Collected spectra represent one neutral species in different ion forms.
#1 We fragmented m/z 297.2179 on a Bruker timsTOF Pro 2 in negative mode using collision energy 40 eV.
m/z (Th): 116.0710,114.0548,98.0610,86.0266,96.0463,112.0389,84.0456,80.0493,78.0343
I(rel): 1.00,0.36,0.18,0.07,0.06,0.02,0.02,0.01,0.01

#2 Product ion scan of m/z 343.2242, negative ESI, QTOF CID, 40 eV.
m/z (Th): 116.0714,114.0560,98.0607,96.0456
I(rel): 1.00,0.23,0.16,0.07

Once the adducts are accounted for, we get 298.2252 from 297.2179 as [M-H]-; 298.2260 from 343.2242 as [M+HCOO]-.
1. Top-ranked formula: C16H30N2O3
2. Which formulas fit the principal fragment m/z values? from the [M+HCOO]- precursor, 116.0714 C5H10NO2-, 114.0560 C5H8NO2-, 98.0607 C5H8NO-, 96.0456 C5H6NO-
3. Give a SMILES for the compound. CC(C)C1CCCC(NC(=O)N2CC(O)CC2CO)CC1
